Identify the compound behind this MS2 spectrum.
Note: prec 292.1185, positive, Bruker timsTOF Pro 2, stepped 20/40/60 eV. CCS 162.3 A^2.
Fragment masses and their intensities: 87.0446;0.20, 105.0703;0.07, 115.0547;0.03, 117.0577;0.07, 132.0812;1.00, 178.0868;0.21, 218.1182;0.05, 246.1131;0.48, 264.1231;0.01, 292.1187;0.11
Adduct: [M+H]+
Formula: C15H17NO5
Name: 2-(1,4-dioxane-2-carbonyl)-1,2,3,4-tetrahydroisoquinoline-1-carboxylic acid
Smiles: O=C(O)C1c2ccccc2CCN1C(=O)C1COCCO1
